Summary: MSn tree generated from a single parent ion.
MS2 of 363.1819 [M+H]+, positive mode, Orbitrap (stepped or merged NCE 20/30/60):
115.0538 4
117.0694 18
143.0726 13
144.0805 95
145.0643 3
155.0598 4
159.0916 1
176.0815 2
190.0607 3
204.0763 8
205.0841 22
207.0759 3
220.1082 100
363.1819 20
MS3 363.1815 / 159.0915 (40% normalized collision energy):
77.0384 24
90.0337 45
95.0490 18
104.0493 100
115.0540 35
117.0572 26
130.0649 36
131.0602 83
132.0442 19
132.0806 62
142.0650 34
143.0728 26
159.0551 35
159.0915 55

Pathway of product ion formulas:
C21H23N4O2+, minus C11H12N2O2 gives C10H11N2+
{"formula": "C21H22N4O2", "class": "Organoheterocyclic compounds > Indoles and derivatives > Indoles", "smiles": "C(Cc1c[nH]c2ccccc12)NC(=O)c1cc(C(C)C)nc2onc(C)c12"}
